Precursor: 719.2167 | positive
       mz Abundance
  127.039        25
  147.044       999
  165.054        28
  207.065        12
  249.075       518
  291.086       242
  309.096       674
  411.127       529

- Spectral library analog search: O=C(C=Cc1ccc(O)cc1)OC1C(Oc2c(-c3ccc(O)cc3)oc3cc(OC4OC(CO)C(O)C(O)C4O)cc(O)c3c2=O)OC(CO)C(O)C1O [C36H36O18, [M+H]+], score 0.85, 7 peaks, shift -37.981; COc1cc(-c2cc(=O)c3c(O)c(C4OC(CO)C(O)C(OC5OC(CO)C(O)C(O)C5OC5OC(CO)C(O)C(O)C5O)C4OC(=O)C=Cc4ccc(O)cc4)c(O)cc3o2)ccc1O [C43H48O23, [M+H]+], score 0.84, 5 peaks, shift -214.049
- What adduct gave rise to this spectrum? [M+H]+
- Monoisotopic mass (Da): 718.2109
- What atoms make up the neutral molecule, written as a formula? C34H38O17
- Formula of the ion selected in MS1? C34H39O17+
- Translate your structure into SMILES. COc1cc(-c2c(C)cc(OC3OC(CO)C(O)C(O)C3O)cc2OC2OC(CO)C(O)C(O)C2OC(=O)C=Cc2ccc(O)cc2)oc(=O)c1
- What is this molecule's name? Aloenin B
- Which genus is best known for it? Aloe
- Instrument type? Orbitrap ID-X
- Collision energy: NCE 20%
